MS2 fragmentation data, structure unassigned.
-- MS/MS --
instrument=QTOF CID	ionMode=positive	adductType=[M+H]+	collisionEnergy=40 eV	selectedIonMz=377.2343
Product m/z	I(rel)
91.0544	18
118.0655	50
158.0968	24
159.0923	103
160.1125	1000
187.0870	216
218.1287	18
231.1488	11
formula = C23H28N4O
name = 2-(2-ethyl-1H-1,3-benzodiazol-1-yl)-N-methyl-N-{[2-(pyrrolidin-1-yl)phenyl]methyl}acetamide
smiles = C1CCN(c2ccccc2CN(C)C(=O)Cn2c(CC)nc3ccccc32)C1
